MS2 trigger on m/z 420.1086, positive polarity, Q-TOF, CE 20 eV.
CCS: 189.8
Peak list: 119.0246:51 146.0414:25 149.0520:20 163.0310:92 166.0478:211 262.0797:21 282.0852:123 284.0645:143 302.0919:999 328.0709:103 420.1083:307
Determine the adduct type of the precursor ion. [M+H]+
If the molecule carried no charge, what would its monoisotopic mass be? 419.1005
Which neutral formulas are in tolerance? C19H13F4N5O2 (+1.9 ppm), C10H19ClF5N5O5 (+4.4 ppm), C21H20ClF2N3S (-5.1 ppm); 208 CHNOPSFCl formulas within 10 ppm
Top-ranked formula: C19H13F4N5O2
The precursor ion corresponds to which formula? C19H14F4N5O2+
Which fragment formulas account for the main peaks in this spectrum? 284.0645 C12H9F3N3O2+; 282.0852 C13H11F3N3O+; 166.0478 C6H7F3NO+
Top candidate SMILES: FC(F)(F)C1(c2nc(-c3ccc(F)cc3)no2)CCN(C(=O)c2ccc(C#N)[nH]2)C1
